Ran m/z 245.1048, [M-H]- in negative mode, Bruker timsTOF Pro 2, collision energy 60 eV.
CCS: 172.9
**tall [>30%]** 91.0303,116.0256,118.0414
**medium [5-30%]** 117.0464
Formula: C12H14N4O2
Groups: methoxy; nitrile; carbamate; pyridine; pyrrolidine
Smiles: c1(C#N)ccc(NC2CCN(C(=O)OC)C2)nc1
